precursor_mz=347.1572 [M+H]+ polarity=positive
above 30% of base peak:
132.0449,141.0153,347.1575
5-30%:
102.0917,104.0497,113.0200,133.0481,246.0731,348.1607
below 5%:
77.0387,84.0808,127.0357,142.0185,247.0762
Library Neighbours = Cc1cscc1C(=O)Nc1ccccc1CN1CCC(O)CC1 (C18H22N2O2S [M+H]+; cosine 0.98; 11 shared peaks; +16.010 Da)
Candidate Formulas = C13H28ClFN2O3S (+1.7 ppm), C19H20F2N2O2 (+1.8 ppm), C15H26ClF3O3 (-6.7 ppm), C25H18N2 (+8.4 ppm); 67 CHNOPSFCl formulas within 10 ppm
Formula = C19H20F2N2O2
Precursor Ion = C19H21F2N2O2+
Fragments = 246.0731 C14H10F2NO+; 141.0153 C7H3F2O+; 132.0449 C8H6NO+; 113.0200 C6H3F2+; 104.0497 C7H6N+; 102.0917 C5H12NO+; 77.0387 C6H5+
Rdbe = 10
Groups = amide, alcohol, tertiary amine, benzene ring, piperidine, aryl fluoride
Name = 2,5-difluoro-N-{2-[(4-hydroxypiperidin-1-yl)methyl]phenyl}benzamide
Smiles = O=C(Nc1ccccc1CN1CCC(O)CC1)c1cc(F)ccc1F
Instrument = Bruker timsTOF Pro 2
Collision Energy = stepped 20/40/60 eV
Ccs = 178.6
